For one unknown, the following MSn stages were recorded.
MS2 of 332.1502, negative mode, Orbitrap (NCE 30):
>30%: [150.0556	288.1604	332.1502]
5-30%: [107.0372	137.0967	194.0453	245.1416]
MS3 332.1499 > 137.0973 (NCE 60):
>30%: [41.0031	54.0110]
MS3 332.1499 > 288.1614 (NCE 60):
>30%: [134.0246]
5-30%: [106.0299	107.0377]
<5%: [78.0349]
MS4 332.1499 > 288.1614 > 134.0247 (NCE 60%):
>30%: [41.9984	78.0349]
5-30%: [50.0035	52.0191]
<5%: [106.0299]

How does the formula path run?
C18H22NO5- -(C9H9NO4)-> C9H13O-
C18H22NO5- -(CO2)-> C17H22NO3- -(C10H18O)-> C7H4NO2-
{"adduct": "[M-H]-", "formula": "C18H23NO5", "smiles": "OC(=O)c1cc(OC(C)=O)ccc1NC(=O)CCC1CCCCC1"}
